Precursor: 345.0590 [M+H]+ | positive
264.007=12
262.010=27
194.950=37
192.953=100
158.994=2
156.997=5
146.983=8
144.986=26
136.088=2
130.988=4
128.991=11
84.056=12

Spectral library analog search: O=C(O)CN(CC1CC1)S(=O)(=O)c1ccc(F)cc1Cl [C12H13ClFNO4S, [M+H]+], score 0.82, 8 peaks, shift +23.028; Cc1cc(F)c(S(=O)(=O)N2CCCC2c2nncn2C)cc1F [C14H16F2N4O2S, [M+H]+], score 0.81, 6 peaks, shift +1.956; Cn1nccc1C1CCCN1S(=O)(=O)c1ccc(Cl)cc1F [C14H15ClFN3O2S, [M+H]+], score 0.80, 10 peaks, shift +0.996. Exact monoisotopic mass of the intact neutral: 344.0510. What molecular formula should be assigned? C13H14ClFN4O2S. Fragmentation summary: 262.010 C10H10ClFNO2S+; 192.953 C6H3ClFO2S+; 84.056 C3H6N3+. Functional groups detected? sulfonamide; benzene ring; pyrrolidine; aryl fluoride; aryl chloride. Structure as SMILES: Cn1cnnc1C1CCCN1S(=O)(=O)c1ccc(Cl)cc1F. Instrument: Bruker timsTOF Pro 2. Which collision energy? 40 eV. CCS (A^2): 171.1.
